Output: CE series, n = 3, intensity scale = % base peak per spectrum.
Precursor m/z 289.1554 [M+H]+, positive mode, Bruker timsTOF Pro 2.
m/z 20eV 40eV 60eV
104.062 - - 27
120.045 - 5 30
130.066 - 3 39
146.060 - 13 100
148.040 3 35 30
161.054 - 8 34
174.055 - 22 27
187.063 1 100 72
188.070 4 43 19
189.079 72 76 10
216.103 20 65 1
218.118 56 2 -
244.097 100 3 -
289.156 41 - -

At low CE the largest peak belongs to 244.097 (C14H14NO3+); by high CE, 146.060 (C9H8NO+) is largest.
Molecular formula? C16H20N2O3
Putative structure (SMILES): CCNC(=O)c1cc2c(OCC)cc3c(c2[nH]1)OC(C)C3
Assigned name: 5-ethoxy-N-ethyl-2-methyl-2H,3H,8H-furo[3,2-g]indole-7-carboxamide
